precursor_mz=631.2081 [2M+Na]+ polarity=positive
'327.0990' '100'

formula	C12H20N2O5S
instrument	Bruker timsTOF Pro 2
collision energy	60 eV
ccs	226.4
